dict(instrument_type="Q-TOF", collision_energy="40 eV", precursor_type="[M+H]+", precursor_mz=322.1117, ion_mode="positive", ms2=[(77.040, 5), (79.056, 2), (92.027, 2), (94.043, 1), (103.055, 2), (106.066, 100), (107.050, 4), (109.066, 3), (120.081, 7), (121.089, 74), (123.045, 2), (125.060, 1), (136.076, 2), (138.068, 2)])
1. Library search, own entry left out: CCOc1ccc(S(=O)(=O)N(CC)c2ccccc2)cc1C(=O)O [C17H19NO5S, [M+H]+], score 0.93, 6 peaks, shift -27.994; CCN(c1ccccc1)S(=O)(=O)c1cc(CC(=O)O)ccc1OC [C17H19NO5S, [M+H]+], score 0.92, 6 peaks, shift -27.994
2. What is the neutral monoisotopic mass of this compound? 321.1035
3. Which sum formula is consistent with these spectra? C16H19NO4S
4. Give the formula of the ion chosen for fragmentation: C16H20NO4S+
5. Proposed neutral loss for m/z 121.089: C8H9O4S
6. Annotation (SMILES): CCc1ccccc1NS(=O)(=O)c1cc(OC)ccc1OC
